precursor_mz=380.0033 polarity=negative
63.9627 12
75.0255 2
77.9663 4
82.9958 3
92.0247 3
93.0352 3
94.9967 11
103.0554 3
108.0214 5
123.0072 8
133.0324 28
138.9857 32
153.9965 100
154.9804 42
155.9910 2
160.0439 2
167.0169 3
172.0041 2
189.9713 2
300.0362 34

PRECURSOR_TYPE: [M-H]-
Formula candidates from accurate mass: C13H16ClNO6S2 (-0.5 ppm), C12H11ClF3N5S2 (+2.4 ppm), C12H17ClN3O3PS2 (-8.3 ppm); 172 CHNOPSFCl formulas within 10 ppm
Chemical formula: C13H16ClNO6S2
Composition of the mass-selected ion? C13H15ClNO6S2-
Which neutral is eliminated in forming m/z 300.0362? CHClO2
Structure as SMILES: O=C(O)c1ccc(S(=O)(=O)NCC2CCCS(=O)(=O)C2)cc1Cl
Which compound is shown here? 2-chloro-4-{[(1,1-dioxo-1lambda6-thian-3-yl)methyl]sulfamoyl}benzoic acid
Instrument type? Bruker timsTOF Pro 2
Energy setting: 60 eV
Collision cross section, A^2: 177.3
